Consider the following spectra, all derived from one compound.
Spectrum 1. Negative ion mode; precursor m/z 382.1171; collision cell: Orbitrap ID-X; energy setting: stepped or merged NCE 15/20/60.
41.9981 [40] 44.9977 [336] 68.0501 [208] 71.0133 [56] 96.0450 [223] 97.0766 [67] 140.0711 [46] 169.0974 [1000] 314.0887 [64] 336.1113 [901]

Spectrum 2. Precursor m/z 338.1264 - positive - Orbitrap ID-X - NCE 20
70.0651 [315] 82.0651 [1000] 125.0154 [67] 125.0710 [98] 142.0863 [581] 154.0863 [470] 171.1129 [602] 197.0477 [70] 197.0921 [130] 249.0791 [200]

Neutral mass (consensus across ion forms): 337.1189 from 382.1171 as [M+HCOO]-, 337.1191 from 338.1264 as [M+H]+
Based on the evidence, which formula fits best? C16H20ClN3O3. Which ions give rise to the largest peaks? from the [M+HCOO]- precursor, 336.1113 C16H19ClN3O3-, 169.0974 C8H13N2O2-, 97.0766 C5H9N2-, 96.0450 C5H6NO-, 68.0501 C4H6N-. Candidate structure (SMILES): c1ccc(Cl)c(CNC(=O)N2CCC3(CC2)NC(=O)C(C)O3)c1.
